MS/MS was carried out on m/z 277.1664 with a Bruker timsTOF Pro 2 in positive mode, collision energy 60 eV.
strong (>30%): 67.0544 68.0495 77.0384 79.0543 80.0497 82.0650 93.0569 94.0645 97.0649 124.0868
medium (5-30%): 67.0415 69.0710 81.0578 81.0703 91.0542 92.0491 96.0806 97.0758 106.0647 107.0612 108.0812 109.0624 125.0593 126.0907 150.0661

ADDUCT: [M+H]+
FORMULA: C14H20N4O2
SMILES: CCc1ncc(NC(=O)C23CNCC2CCOC3)cn1
